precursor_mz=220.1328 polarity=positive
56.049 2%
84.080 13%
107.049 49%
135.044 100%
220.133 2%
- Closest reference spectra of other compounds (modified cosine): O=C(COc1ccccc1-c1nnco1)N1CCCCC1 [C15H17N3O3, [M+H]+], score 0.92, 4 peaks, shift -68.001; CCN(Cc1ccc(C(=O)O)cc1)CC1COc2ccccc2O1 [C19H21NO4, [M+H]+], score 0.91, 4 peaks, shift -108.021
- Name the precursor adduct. [M+H]+
- Empirical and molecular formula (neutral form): C13H17NO2
- Parent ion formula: C13H18NO2+
- Major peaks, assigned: 135.044 C8H7O2+, 107.049 C7H7O+, 84.080 C5H10N+
- Can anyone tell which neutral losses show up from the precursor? C5H11N (piperidine) to 135.044
- Number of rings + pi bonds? 6
- Candidate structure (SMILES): O=C(O)c1ccc(CN2CCCCC2)cc1
- Instrument: Orbitrap ID-X
- CE: NCE 45
